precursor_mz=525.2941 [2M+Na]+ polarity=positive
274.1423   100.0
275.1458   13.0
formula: C14H21NO3
fragments: 274.1423 C14H21NNaO3+
instrument: Bruker timsTOF Pro 2
collision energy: 20 eV
ccs: 236.5
